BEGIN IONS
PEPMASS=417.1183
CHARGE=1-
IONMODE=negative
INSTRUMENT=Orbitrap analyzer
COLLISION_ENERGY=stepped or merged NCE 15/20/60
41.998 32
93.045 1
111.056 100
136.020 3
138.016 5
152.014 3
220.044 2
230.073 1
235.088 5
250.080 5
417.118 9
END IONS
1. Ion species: [M-H]-
2. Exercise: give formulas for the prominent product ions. 250.080 C12H10F2N3O-, 235.088 C12H12FN2O2-, 136.020 C7H3FNO-, 111.056 C5H7N2O-, 41.998 CNO-
3. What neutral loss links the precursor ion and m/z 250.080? C8H6FNO2
4. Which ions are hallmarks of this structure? 41.998 = cyanate
5. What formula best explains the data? C20H17F3N4O3
6. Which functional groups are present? methoxy; urea; benzene ring; pyrrolidine; aryl fluoride
7. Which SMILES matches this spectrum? COc1ccc(NC(=O)N2CCCC2c2nc(-c3ccc(F)cc3F)no2)cc1F
8. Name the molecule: 2-[3-(2,4-difluorophenyl)-1,2,4-oxadiazol-5-yl]-N-(3-fluoro-4-methoxyphenyl)pyrrolidine-1-carboxamide
